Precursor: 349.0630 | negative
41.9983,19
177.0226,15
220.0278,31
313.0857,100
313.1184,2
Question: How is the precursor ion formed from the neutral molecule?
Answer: [M+Cl]-
Question: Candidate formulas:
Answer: C16H15ClN4O (+0.5 ppm), C11H12F2N6O3 (-0.9 ppm), C11H20FO7P (+1.7 ppm), C14H19FN2OS2 (+4.2 ppm), C14H14N6OS (-4.4 ppm); 29 CHNOPSFCl formulas within 5 ppm
Question: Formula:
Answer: C16H15ClN4O
Question: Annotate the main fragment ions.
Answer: 313.0857 C16H14ClN4O-, 220.0278 C10H7ClN3O-, 177.0226 C9H6ClN2-, 41.9983 CNO-
Question: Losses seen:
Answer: ClH (hydrogen chloride) to 313.0857
Question: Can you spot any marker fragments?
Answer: 41.9983 = cyanate
Question: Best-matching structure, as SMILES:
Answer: CC(NC(=O)c1cn[nH]c1-c1cccc(Cl)c1)c1ccc[nH]1
Question: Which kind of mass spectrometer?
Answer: Orbitrap ID-X
Question: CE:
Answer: stepped or merged NCE 15/20/60
